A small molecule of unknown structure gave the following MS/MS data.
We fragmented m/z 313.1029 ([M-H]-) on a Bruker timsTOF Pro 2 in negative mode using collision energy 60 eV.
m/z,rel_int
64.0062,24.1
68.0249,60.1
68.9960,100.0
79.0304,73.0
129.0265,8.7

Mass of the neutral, [M-H]- basis: 313.1029 + 1.0073 = 314.1102 Da
Mass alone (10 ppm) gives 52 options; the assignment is C12H13F3N6O, error -0.4 ppm, RDBE 8.
The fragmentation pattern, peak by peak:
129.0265 C5H3F2N2-, loss of C7H9FN4O
79.0304 C4H3N2-, loss of C8H9F3N4O
68.9960 CF3-, loss of C11H12N6O
68.0249 C2H2N3-, loss of C10H10F3N3O
64.0062 C3N2-, loss of C9H12F3N4O
Putative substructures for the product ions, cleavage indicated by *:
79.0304 *c1cc(*)n(C)n1
68.9960 *C(F)(F)F
68.0249 *c1ncnn1*
Our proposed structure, Cn1nc(C(F)(F)F)cc1C(=O)NC1CCCn2ncnc21, matches the formula C12H13F3N6O.
Stereochemistry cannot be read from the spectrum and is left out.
